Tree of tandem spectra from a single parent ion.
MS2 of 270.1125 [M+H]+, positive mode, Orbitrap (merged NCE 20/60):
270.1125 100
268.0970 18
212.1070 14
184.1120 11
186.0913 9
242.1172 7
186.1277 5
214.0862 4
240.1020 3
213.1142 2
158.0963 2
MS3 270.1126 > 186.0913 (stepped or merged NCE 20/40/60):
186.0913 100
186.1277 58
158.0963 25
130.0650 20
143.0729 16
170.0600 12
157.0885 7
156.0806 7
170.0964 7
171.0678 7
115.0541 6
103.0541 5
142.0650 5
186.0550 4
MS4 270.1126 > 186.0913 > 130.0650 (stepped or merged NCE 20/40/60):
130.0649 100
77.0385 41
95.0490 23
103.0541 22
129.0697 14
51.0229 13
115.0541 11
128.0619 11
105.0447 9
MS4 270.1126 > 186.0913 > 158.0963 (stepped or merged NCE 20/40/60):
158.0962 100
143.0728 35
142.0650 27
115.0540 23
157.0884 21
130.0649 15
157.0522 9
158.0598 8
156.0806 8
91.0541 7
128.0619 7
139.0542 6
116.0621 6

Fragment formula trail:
C16H16NO3+ -(C4H4O2)-> C12H12NO+ -(C3H4O)-> C9H8N+
C16H16NO3+ -(C4H4O2)-> C12H12NO+ -(CO)-> C11H12N+
1. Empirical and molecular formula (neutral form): C16H15NO3
2. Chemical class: Coumarins and derivatives
3. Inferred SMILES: O=Cc1cc2cc3c4c(c2oc1=O)CCCN4CCC3
